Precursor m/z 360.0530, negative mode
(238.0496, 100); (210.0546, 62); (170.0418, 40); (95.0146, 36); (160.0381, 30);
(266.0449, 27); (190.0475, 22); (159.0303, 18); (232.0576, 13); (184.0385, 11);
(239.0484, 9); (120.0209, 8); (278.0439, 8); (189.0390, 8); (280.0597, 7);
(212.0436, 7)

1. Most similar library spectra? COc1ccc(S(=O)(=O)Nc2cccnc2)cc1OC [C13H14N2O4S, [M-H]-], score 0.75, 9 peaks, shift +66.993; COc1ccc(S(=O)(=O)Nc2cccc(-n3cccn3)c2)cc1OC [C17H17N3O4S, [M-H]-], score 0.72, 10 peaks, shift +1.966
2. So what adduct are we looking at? [M-H]-
3. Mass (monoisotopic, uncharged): 361.0596
4. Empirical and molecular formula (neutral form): C15H14F3NO4S
5. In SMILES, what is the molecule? COc1ccc(S(=O)(=O)Nc2ccc(C(F)(F)F)cc2)cc1OC
6. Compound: 3,4-dimethoxy-N-[4-(trifluoromethyl)phenyl]benzene-1-sulfonamide
7. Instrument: Bruker timsTOF Pro 2
8. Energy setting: 60 eV
9. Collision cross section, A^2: 177.6
